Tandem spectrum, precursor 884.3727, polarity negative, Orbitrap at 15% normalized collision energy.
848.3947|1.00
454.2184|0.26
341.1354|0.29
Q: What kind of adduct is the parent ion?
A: [M+Cl]-
Q: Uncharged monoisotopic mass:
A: 849.4034
Q: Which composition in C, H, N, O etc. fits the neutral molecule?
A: C42H51N13O7
Q: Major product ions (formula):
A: 848.3947 C42H50N13O7-
Q: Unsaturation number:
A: 24
Q: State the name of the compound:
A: diABZI STING agonist-1
Q: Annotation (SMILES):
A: CCn1nc(C)cc1C(=O)Nc1nc2cc(C(N)=O)cc(OC)c2n1CC=CCn1c(NC(=O)c2cc(C)nn2CC)nc2cc(C(N)=O)cc(OCCCN3CCOCC3)c21
